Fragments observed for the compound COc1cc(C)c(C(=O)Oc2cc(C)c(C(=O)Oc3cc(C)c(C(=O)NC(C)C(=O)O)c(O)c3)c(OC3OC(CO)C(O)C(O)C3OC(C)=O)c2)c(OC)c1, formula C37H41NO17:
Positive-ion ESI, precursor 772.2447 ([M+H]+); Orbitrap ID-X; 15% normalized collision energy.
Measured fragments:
strong (>30%): 179.070
medium (5-30%): 205.071 329.102
weak (<5%): 109.028 127.039 169.050 187.060
